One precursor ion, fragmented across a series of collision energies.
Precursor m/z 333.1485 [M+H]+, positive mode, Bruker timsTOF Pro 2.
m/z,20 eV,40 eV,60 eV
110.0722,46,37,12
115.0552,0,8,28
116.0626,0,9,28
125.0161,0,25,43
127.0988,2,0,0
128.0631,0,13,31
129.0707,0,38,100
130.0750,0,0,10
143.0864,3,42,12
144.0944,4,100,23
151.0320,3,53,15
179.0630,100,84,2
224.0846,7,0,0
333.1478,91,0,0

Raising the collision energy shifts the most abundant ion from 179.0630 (C11H12Cl+) to 129.0707 (C10H9+).
Question: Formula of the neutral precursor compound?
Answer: C17H21ClN4O
Question: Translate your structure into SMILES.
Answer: Cc1nnc(C(C)NC(=O)C2(c3cccc(Cl)c3)CC(C)C2)[nH]1
